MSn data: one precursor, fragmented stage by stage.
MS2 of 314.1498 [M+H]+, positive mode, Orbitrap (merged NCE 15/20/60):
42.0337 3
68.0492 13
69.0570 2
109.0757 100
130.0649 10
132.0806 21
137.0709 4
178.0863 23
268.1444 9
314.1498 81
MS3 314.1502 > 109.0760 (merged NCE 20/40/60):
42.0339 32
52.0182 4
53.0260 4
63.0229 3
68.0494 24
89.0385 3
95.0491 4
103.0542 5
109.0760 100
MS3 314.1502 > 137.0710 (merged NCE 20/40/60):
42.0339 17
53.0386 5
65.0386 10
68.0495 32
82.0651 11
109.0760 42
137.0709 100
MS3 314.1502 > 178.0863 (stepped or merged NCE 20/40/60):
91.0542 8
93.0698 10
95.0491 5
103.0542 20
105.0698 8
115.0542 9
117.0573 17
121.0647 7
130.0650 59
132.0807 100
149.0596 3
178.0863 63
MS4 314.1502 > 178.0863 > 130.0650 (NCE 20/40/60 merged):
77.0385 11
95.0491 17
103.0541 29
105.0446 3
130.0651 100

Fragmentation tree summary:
C17H20N3O3+ -(C11H11NO3)-> C6H9N2+
C17H20N3O3+ -(C10H11NO2)-> C7H9N2O+
C17H20N3O3+ -(C7H8N2O)-> C10H12NO2+ -(CH4O2)-> C9H8N+
FORMULA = C17H19N3O3
SMILES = c1(CC(=O)N2Cc3ccccc3C(C(=O)O)C2)c(C)n[nH]c1C
